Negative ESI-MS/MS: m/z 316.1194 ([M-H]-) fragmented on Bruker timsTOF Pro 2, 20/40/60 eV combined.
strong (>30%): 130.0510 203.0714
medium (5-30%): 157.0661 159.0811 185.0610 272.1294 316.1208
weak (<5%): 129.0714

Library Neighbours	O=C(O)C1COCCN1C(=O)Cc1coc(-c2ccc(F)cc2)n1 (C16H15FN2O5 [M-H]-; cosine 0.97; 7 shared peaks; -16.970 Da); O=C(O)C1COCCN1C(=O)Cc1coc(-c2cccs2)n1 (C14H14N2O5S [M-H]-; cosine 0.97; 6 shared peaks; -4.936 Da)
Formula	C17H19NO5
Fragments	272.1294 C16H18NO3-; 185.0610 C12H9O2-; 159.0811 C11H11O-; 157.0661 C11H9O-; 130.0510 C5H8NO3-; 129.0714 C10H9-
Smiles	Cc1ccc2c(CC(=O)N3CCOCC3C(=O)O)coc2c1C
